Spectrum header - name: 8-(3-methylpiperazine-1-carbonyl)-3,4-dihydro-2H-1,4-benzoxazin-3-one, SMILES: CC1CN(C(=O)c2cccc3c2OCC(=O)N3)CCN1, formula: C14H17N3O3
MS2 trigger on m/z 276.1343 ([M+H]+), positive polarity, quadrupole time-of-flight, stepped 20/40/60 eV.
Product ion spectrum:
MZ=276.135|INT=14, MZ=219.077|INT=2, MZ=176.035|INT=100, MZ=148.040|INT=23, MZ=146.024|INT=3, MZ=120.045|INT=3, MZ=107.013|INT=2, MZ=106.030|INT=7, MZ=105.034|INT=4, MZ=92.050|INT=2, MZ=78.035|INT=3
Ion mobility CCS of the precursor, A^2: 165.0
